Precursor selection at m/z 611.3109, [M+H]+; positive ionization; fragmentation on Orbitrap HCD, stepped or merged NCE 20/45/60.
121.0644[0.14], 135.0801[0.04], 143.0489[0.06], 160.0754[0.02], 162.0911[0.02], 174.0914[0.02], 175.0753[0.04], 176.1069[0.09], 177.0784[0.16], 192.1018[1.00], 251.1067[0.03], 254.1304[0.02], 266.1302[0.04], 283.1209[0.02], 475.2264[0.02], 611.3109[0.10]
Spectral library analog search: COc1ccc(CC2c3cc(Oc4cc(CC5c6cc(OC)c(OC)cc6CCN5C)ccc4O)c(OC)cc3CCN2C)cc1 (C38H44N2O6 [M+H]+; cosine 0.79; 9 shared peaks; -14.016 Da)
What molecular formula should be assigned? C37H42N2O6
Which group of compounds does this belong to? Organoheterocyclic compounds > Isoquinolines and derivatives > Benzylisoquinolines
Top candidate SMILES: COc1ccc(CC2c3cc(Oc4cc(CC5c6cc(O)c(OC)cc6CCN5C)ccc4O)c(OC)cc3CCN2C)cc1
Chemical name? Isoliensinine
